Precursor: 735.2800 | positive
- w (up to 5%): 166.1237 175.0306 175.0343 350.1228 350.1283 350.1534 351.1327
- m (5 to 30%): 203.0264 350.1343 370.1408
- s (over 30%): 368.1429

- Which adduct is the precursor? [2M+H]+
- Give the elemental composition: C20H21N3O2S
- State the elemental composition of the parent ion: C40H43N6O4S2+
- Detected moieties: amide, benzene ring, pyridine, thiazole
- Structure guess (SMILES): CCCOc1ccc(NC(=O)Cc2csc(-c3cccnc3)n2)c(C)c1
- Which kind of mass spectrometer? Bruker timsTOF Pro 2
- Which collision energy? 40 eV
- CCS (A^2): 269.3
